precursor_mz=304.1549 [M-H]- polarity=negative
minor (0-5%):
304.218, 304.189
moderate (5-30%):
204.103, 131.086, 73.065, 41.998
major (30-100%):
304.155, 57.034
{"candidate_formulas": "C17H23NO4 (-1.7 ppm), C10H20FN7O3 (+3.3 ppm), C10H23N7O2S (-4.0 ppm); 9 CHNOPSFCl formulas within 5 ppm", "formula": "C17H23NO4", "precursor_ion": "C17H22NO4-", "fragments": "204.103 C12H14NO2-, 131.086 C10H11-, 73.065 C4H9O-, 57.034 C3H5O-, 41.998 CNO-", "smiles": "OC(=O)C1CN(C(=O)OC(C)(C)C)CC1c1ccc(C)cc1", "instrument": "Orbitrap ID-X", "collision_energy": "NCE 20/30/60 merged"}
